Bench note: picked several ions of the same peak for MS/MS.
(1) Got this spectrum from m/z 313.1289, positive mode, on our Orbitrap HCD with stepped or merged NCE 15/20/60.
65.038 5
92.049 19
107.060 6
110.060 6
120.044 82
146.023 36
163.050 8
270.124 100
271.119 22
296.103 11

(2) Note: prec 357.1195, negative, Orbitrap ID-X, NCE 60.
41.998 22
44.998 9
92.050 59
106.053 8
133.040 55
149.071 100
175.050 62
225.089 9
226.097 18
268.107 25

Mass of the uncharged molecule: 312.1216 from 313.1289 as [M+H]+; 312.1213 from 357.1195 as [M+HCOO]-.
1. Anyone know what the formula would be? C16H16N4O3
2. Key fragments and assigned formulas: from the [M+HCOO]- precursor, 268.107 C15H14N3O2-; 175.050 C9H7N2O2-; 149.071 C8H9N2O-; 133.040 C7H5N2O-; 92.050 C6H6N-
3. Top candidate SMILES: CC(=O)Nc1ccc(NC(=O)c2ccc(NC(N)=O)cc2)cc1
